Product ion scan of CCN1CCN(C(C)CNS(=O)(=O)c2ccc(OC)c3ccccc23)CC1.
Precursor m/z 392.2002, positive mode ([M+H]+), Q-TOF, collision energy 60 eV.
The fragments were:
72.082=5 "C4H10N+"
84.082=41 "C5H10N+"
97.077=11 "C5H9N2+"
98.097=12 "C6H12N+"
111.092=6 "C6H11N2+"
112.100=10 "C6H12N2+"
114.047=17 "C9H6+"
115.124=8 "C6H15N2+"
126.116=6 "C7H14N2+"
127.055=38 "C10H7+"
130.042=7
141.139=14 "C8H17N2+"
142.042=32
145.065=42 "C10H9O+"
157.065=100 "C11H9O+"
173.060=100
CCS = 193.3
